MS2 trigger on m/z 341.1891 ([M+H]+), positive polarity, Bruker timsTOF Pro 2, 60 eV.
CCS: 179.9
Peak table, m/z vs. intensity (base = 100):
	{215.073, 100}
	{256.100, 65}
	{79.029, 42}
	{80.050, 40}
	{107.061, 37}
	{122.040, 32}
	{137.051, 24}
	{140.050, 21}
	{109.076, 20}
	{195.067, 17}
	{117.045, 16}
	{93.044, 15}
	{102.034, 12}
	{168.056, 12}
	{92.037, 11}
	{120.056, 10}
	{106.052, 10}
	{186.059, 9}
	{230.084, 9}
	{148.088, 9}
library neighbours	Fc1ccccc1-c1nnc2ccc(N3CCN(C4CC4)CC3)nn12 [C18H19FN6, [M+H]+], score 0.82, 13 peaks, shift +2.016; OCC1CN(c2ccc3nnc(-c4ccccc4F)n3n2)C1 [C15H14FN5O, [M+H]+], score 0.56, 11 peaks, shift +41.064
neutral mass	340.1812
candidate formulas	C18H21FN6 (+1.9 ppm), C15H25FN6S (-8.0 ppm), C20H24N2O3 (+9.2 ppm); 41 CHNOPSFCl formulas within 10 ppm
formula	C18H21FN6
fragments	256.100 C13H11FN5+; 215.073 C11H8FN4+; 195.067 C11H7N4+; 109.076 C6H9N2+; 80.050 C5H6N+
smiles	CC(C)N1CCN(c2ccc3nnc(-c4ccccc4F)n3n2)CC1
